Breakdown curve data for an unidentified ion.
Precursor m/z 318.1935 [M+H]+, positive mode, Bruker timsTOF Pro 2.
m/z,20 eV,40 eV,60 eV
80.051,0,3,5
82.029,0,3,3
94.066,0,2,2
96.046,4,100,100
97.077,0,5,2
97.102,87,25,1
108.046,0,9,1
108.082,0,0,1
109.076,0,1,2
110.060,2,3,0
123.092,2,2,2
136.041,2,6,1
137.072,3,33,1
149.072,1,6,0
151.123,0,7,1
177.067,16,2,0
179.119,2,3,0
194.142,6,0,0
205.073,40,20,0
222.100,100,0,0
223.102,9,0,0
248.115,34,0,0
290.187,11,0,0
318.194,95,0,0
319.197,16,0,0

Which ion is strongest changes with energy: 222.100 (C9H12N5O2+) at the low end, 96.046 (C5H6NO+) at the high end.
Q: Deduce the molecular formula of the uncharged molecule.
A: C16H23N5O2
Q: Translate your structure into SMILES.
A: CC1CCC(C)(C)N1C(=O)c1nnn(Cc2cc(C)no2)c1C
Q: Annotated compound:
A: 5-methyl-1-[(3-methyl-1,2-oxazol-5-yl)methyl]-4-(2,2,5-trimethylpyrrolidine-1-carbonyl)-1H-1,2,3-triazole
